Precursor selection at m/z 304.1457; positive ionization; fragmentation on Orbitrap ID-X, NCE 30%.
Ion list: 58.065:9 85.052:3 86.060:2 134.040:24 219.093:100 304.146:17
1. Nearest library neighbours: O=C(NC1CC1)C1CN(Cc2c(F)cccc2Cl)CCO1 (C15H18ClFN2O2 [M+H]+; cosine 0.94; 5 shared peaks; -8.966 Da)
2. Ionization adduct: [M+H]+
3. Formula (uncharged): C16H18FN3O2
4. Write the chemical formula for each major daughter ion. 219.093 C12H12FN2O+; 134.040 C8H5FN+; 58.065 C3H8N+
5. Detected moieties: amide, tertiary amine, nitrile, benzene ring, morpholine, aryl fluoride
6. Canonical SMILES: N#Cc1ccc(CN2CCOC(C(=O)NC3CC3)C2)c(F)c1
